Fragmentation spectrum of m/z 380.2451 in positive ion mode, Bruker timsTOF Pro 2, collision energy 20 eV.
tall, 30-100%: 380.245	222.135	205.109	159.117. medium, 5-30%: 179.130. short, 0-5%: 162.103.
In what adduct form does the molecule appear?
[M+H]+
Monoisotopic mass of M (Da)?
379.2372
State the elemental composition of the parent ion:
C22H30N5O+
Interpreted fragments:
222.135 C10H16N5O+, 205.109 C10H13N4O+, 159.117 C12H15+
Annotate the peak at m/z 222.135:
C10H16N5O+
Which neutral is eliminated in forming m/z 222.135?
C12H14
Formula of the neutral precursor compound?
C22H29N5O
Double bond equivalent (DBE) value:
11
Identify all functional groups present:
urea, benzene ring, piperidine
Can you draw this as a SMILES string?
CC(NC(=O)NC1CCN(c2cccnn2)CC1)c1ccc2c(c1)CCCC2
